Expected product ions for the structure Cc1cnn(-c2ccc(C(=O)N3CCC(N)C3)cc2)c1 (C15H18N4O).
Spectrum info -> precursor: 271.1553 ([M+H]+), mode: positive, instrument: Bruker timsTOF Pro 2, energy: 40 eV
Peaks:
90.0347 : 0.03 C6H4N+; 103.0550 : 0.05; 116.0503 : 0.03 C8H6N+; 117.0457 : 0.06; 127.0547 : 0.03; 128.0630 : 0.05; 129.0462 : 0.03; 130.0660 : 0.21 C9H8N+; 142.0534 : 0.16 C9H6N2+; 155.0616 : 0.02 C10H7N2+; 156.0686 : 0.09 C10H8N2+; 157.0766 : 0.45 C10H9N2+; 185.0714 : 1.00 C11H9N2O+
